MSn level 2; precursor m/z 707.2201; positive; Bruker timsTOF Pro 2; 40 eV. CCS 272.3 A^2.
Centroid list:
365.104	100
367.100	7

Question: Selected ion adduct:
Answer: [2M+Na]+
Question: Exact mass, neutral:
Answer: 342.1150
Question: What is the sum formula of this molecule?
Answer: C17H18N4O2S
